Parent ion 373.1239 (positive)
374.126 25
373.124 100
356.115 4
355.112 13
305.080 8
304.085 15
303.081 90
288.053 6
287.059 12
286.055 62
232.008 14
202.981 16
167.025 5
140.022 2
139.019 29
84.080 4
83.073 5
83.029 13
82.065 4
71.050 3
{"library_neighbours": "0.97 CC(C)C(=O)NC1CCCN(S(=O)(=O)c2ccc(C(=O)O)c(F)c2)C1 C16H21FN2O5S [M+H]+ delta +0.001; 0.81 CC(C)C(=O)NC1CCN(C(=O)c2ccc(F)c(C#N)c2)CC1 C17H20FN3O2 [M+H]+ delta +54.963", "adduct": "[M+H]+", "formula": "C16H21FN2O5S", "diagnostic_ions": "84.080 = tetrahydropyridinium (piperidine type)", "smiles": "CC(C)C(=O)NC1CCCN(S(=O)(=O)c2cc(F)cc(C(=O)O)c2)C1", "instrument": "Bruker timsTOF Pro 2", "collision_energy": "stepped 20/40/60 eV", "ccs": "186.3"}
